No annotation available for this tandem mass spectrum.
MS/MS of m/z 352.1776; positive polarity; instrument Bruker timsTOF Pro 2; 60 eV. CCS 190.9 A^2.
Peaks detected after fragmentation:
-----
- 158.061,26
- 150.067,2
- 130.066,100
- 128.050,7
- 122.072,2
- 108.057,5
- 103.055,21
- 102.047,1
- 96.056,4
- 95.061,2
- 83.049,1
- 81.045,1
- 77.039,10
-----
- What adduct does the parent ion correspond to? [M+H]+
- Elemental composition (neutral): C19H21N5O2
- Structure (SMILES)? O1CCC(NC(=O)c2cccc3c2ccn3C)C(Nc2ccncn2)C1
- Putative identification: 1-methyl-N-[(3S,4S)-3-[(pyrimidin-4-yl)amino]oxan-4-yl]-1H-indole-4-carboxamide
